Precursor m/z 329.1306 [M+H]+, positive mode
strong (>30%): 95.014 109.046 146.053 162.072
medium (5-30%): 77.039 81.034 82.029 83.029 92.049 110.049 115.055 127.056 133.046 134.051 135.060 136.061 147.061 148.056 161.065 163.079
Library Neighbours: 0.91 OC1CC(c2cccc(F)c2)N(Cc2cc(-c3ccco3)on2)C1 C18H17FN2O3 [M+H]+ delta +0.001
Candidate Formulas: C18H17FN2O3 (+3.1 ppm), C15H21ClF4O (+4.9 ppm), C13H17F5N2O2 (+7.0 ppm), C15H18F6O (-8.7 ppm); 60 CHNOPSFCl formulas within 10 ppm
Formula: C18H17FN2O3
Fragments: 162.072 C10H9FN+; 161.065 C10H8FN+; 146.053 C10H7F+; 135.060 C9H8F+; 133.046 C9H6F+; 115.055 C9H7+; 109.046 C7H6F+; 77.039 C6H5+
Smiles: c1(-c2cc(CN3CC(O)CC3c3ccc(F)cc3)no2)ccco1
Name: 5-(4-fluorophenyl)-1-{[5-(furan-2-yl)-1,2-oxazol-3-yl]methyl}pyrrolidin-3-ol
Instrument: Bruker timsTOF Pro 2
Collision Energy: 60 eV
Ccs: 178.9
